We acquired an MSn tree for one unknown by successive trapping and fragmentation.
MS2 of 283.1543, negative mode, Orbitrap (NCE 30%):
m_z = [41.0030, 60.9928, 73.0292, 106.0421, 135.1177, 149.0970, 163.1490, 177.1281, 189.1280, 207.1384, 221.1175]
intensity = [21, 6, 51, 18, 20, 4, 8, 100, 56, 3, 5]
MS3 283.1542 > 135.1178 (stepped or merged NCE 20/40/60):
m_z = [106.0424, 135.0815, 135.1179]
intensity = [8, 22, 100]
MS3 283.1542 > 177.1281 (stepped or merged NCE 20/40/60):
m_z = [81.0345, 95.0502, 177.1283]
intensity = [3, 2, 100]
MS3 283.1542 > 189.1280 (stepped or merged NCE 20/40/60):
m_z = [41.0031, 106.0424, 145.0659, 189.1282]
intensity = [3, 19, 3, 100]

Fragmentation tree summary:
C15H23O5- -(C5H8O5)-> C10H15-
C15H23O5- -(C3H6O4)-> C12H17O-
C15H23O5- -(C2H6O4)-> C13H17O-
- Give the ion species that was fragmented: [M-H]-
- Give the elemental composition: C15H24O5
- Is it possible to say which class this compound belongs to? Fatty acids and conjugates
- Translate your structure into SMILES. CCCC=CC=CC(CCC(=O)OC)C(CO)C(=O)O
